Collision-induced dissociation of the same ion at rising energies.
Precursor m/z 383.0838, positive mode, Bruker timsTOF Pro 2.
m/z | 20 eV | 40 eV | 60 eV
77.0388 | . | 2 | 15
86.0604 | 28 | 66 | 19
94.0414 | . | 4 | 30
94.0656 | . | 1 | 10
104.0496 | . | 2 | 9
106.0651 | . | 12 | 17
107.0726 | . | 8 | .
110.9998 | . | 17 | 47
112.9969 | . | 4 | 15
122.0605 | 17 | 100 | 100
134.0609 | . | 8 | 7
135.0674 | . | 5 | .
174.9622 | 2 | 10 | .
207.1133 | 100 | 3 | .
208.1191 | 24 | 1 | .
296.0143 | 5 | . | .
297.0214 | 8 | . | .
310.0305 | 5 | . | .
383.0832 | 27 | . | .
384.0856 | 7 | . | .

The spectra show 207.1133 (C11H15N2O2+) as the strongest signal at low energy, with 122.0605 (C7H8NO+) taking its place at high energy.
Q: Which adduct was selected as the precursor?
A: [M+H]+
Q: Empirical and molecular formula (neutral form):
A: C17H19ClN2O4S
Q: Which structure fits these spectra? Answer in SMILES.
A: CCNC(=O)COc1ccc(N(C)S(=O)(=O)c2ccc(Cl)cc2)cc1
